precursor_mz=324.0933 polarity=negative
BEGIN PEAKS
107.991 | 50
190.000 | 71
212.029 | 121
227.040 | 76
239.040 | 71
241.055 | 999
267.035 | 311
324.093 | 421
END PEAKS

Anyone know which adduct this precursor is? [M-H]-. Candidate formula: C16H15N5OS. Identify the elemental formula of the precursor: C16H14N5OS-. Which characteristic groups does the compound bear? amide, pyridine, thiophene, pyrimidine. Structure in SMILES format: O=C(CNc1nc(-c2ccccn2)nc2sccc12)NC1CC1. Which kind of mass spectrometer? Orbitrap ID-X. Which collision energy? NCE 30%.
